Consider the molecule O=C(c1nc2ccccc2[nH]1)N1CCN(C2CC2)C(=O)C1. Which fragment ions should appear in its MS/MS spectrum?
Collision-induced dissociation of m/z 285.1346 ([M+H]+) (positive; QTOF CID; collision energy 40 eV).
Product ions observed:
84.0812 5
90.0339 6
112.0995 7
113.1075 5
117.0450 10
119.0605 9
131.0611 4
139.0870 11
144.0562 9
145.0401 100
188.0824 32
228.0773 17
CCS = 163.0
